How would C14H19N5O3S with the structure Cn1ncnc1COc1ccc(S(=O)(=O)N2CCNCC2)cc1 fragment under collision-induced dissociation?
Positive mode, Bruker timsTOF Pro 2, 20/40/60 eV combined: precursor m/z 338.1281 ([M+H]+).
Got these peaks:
[85.0765, 31]
[96.0561, 40]
[188.0820, 4]
[190.0977, 9]
[204.0773, 2]
[252.0439, 10]
[255.0797, 2]
[338.1284, 100]
Collision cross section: 176.1
